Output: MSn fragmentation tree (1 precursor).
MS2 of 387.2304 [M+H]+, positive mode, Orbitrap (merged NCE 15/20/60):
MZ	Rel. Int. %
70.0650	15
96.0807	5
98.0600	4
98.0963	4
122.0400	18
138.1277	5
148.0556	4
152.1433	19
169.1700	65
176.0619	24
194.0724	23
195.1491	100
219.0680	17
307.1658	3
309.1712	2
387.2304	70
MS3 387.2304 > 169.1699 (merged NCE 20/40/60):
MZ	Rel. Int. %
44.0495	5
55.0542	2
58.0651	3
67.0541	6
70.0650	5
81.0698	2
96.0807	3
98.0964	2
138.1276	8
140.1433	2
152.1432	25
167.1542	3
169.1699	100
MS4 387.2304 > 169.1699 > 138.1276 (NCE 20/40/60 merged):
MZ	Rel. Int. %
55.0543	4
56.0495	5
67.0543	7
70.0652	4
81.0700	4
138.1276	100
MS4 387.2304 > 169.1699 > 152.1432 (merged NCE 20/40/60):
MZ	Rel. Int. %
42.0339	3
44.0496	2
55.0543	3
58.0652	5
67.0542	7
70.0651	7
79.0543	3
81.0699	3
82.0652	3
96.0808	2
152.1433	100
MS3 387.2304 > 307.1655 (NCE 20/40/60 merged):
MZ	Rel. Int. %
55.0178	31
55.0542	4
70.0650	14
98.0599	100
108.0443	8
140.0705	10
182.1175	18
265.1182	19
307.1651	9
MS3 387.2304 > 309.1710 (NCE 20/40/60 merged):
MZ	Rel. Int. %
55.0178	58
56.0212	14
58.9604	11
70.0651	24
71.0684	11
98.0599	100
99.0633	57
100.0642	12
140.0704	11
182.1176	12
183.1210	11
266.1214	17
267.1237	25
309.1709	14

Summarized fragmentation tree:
C20H28FN6O+ -(C10H7FN4O)-> C10H21N2+ -(CH5N)-> C9H16N+
C20H28FN6O+ -(C10H7FN4O)-> C10H21N2+ -(H3N)-> C10H18N+
C20H28FN6O+ -(C2H7FN2)-> C18H21N4O+
Q: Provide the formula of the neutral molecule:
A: C20H27FN6O
Q: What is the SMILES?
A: CN1CCC(C2CCN(C(=O)NCc3nc(-c4ccc(F)cc4)n[nH]3)C2)CC1
